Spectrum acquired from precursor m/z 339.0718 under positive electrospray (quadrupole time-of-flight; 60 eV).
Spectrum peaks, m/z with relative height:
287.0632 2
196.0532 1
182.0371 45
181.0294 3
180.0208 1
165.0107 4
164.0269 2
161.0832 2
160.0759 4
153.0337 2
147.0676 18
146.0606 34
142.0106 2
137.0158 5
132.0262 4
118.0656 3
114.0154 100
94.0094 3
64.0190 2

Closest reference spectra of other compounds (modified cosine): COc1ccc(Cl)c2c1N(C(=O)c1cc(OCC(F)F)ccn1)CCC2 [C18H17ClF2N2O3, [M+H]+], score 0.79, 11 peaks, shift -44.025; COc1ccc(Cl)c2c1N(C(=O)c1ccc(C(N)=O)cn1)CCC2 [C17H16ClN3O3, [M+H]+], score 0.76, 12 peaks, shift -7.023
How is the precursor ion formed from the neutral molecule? [M+H]+
Formulas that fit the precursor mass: C17H17ClFO2P (+1.9 ppm), C16H13ClF2N2O2 (+3.4 ppm), C13H19FO5S2 (-3.8 ppm); 108 CHNOPSFCl formulas within 10 ppm
So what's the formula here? C16H13ClF2N2O2
Give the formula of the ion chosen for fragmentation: C16H14ClF2N2O2+
What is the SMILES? COc1ccc(Cl)c2c1N(C(=O)c1ncc(F)cc1F)CCC2
